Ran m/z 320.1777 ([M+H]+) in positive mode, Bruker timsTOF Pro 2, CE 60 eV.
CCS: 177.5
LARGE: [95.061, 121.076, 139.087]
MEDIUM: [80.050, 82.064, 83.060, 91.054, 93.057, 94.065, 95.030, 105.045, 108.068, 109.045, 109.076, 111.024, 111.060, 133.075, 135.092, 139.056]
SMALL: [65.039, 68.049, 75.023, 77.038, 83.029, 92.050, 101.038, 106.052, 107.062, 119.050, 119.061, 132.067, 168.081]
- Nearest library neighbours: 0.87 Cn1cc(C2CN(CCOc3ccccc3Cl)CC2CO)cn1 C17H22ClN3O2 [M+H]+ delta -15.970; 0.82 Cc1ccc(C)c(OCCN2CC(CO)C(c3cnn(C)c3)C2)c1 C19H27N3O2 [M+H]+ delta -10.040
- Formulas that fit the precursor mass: C19H26ClNO (+0.4 ppm), C14H23F2N3O3 (-1.0 ppm), C17H22FN3O2 (+2.6 ppm), C12H22F5N3O (+6.6 ppm); 22 CHNOPSFCl formulas within 10 ppm
- what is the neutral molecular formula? C17H22FN3O2
- Formula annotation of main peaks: 139.087 C7H11N2O+; 121.076 C7H9N2+; 95.061 C5H7N2+; 94.065 C6H8N+; 91.054 C7H7+
- What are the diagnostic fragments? 109.045 = fluorobenzyl
- What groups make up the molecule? alcohol; tertiary amine; benzene ring; pyrrolidine; pyrazole; aryl fluoride
- Candidate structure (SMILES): Cn1cc(C2CN(CCOc3ccccc3F)CC2CO)cn1
- Proper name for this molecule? [(3S,4R)-1-[2-(2-fluorophenoxy)ethyl]-4-(1-methyl-1H-pyrazol-4-yl)pyrrolidin-3-yl]methanol
